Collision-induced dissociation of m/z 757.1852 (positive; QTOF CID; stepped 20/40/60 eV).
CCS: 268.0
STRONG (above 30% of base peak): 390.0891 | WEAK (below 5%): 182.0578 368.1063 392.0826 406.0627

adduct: [2M+Na]+
neutral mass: 367.0991
formula: C19H17N3O3S
smiles: Cc1oc(-c2cccs2)nc1C(=O)NC(C)c1ccc2c(c1)CC(=O)N2
name: 5-methyl-N-[1-(2-oxo-2,3-dihydro-1H-indol-5-yl)ethyl]-2-(thiophen-2-yl)-1,3-oxazole-4-carboxamide
